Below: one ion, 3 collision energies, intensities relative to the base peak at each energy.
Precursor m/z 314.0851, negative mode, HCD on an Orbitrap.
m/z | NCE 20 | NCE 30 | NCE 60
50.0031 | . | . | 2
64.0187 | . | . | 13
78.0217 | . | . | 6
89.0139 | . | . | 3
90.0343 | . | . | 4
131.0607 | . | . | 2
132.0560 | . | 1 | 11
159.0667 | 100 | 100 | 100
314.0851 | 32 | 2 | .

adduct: [M-H]-
formula: C15H11F2N5O
smiles: n1nc(C2CC2)n2nc(C(=O)Nc3ccc(F)c(F)c3)ccc12
